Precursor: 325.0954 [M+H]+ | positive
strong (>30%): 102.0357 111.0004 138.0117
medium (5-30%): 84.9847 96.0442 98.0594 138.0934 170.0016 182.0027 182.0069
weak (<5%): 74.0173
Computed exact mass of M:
324.0877
Provide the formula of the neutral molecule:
C15H17ClN2O4
Which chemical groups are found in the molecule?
amide, alcohol, benzene ring, aryl chloride
Suggested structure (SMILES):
O=C(CCn1c(=O)oc2cc(Cl)ccc21)N(CCO)C1CC1
So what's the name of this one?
3-(6-chloro-2-oxo-2,3-dihydro-1,3-benzoxazol-3-yl)-N-cyclopropyl-N-(2-hydroxyethyl)propanamide
MS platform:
Bruker timsTOF Pro 2
CE:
60 eV
CCS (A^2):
172.5
